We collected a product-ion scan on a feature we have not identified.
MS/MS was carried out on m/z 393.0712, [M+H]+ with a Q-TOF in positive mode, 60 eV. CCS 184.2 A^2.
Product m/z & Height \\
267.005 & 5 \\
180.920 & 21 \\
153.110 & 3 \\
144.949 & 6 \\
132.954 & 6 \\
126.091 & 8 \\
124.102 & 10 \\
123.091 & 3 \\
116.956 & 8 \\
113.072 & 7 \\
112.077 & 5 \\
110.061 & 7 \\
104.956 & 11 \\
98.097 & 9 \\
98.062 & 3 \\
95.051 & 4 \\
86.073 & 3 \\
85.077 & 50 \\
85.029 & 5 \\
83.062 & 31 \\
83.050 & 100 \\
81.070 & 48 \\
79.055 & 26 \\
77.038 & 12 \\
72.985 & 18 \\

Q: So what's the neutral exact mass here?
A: 392.0631
Q: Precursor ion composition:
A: C15H22ClN2O4S2+
Q: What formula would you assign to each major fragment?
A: 180.920 C4H2ClO2S2+; 124.102 C7H12N2+; 85.077 C4H9N2+; 83.062 C4H7N2+; 83.050 C5H7O+; 81.070 C6H9+; 79.055 C6H7+; 77.038 C6H5+
Q: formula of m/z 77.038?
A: C6H5+
Q: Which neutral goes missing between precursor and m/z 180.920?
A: C11H20N2O2
Q: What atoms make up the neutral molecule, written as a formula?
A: C15H21ClN2O4S2
Q: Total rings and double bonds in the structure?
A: 6
Q: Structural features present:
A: amide; sulfonamide; piperazine; thiophene; aryl chloride
Q: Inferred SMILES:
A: O=C(CCC1CCOC1)N1CCN(S(=O)(=O)c2ccc(Cl)s2)CC1
Q: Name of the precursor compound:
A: 1-{4-[(5-chlorothiophen-2-yl)sulfonyl]piperazin-1-yl}-3-(oxolan-3-yl)propan-1-one
